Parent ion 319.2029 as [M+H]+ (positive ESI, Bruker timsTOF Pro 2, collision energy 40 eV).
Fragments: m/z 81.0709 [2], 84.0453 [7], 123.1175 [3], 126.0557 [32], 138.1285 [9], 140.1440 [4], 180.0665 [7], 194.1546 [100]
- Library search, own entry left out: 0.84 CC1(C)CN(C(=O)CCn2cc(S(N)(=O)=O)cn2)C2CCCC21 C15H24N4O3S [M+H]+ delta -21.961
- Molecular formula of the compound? C18H26N2O3
- Propose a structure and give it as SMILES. Cc1cc(O)cc(=O)n1CCC(=O)N1CC(C)(C)C2CCCC21
